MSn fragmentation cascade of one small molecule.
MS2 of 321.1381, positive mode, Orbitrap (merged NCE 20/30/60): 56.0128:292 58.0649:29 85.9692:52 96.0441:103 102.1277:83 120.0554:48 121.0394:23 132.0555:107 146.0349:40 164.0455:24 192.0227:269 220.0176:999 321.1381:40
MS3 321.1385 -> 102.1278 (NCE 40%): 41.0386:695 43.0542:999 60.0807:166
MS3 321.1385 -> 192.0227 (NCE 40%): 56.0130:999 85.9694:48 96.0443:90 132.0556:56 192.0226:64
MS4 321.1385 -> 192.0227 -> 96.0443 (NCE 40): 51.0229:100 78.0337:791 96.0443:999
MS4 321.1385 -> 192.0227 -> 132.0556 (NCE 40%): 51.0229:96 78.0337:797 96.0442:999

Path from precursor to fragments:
C15H21N4O2S+ -(C9H5N3O2S)-> C6H16N+
C15H21N4O2S+ -(C7H15NO)-> C8H6N3OS+ -(C3N2S)-> C5H6NO+
C15H21N4O2S+ -(C7H15NO)-> C8H6N3OS+ -(COS)-> C7H6N3+
Adduct: [M+H]+
Formula: C15H20N4O2S
Smiles: CC(C)N(C(=O)CSc1nc(=O)n2ccccc2n1)C(C)C
